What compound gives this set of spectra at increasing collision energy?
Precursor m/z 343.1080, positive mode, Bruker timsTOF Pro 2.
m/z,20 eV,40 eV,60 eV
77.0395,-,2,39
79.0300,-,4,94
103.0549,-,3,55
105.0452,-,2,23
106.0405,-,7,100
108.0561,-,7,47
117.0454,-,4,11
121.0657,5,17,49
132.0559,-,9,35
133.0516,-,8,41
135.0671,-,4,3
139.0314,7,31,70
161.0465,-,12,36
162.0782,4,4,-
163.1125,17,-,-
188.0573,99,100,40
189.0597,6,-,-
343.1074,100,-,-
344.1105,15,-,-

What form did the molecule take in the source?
[M+H]+
Fragment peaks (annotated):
188.0573 C8H6N5O+, 139.0314 C8H8Cl+, 103.0549 C8H7+, 77.0395 C6H5+
Predicted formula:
C16H15ClN6O
Structure, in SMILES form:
Cc1ccc(Cl)cc1CNC(=O)Nc1cnn(-c2ncccn2)c1
Proposed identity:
1-[(5-chloro-2-methylphenyl)methyl]-3-[1-(pyrimidin-2-yl)-1H-pyrazol-4-yl]urea
